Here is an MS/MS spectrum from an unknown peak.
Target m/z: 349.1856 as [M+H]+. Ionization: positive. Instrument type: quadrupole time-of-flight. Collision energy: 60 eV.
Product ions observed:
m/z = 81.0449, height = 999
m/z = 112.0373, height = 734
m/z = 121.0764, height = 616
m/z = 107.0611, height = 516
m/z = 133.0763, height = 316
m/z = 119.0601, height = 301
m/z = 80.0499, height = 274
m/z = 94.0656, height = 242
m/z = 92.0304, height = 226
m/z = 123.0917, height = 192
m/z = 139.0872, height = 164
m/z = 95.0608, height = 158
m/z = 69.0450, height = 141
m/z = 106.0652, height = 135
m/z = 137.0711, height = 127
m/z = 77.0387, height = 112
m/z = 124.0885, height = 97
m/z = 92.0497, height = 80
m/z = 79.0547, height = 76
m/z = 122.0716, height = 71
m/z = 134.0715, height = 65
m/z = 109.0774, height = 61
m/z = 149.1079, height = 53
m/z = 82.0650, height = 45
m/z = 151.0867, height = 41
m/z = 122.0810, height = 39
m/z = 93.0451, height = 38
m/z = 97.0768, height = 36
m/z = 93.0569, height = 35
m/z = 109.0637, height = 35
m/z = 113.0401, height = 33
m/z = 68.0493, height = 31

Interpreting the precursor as [M+H]+ gives M = 349.1856 - 1.0073, i.e. 348.1783 Da.
formula_candidates=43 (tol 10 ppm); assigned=C15H23F3N4O2; error=+2.9 ppm; rdbe=5
Observed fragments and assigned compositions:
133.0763 C8H9N2+, loss of C7H15F3N2O2
121.0764 C7H9N2+, loss of C8H15F3N2O2
119.0601 C7H7N2+, loss of C8H17F3N2O2
112.0373 C3H5F3N+, loss of C12H19N3O2
94.0656 C6H8N+, loss of C9H16F3N3O2
81.0449 C4H5N2+, loss of C11H19F3N2O2
80.0499 C5H6N+, loss of C10H18F3N3O2
Putative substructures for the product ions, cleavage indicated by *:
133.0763 *CC(*)c1cnn(C(C)C)c1
121.0764 *C(*)c1cnn(C(C)C)c1
119.0601 *C(*)c1cnn(C(C)C)c1
Candidate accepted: n1(C(C)C)cc(C2CN(CC(=O)NCC(F)(F)F)CC2CO)cn1, C15H23F3N4O2.
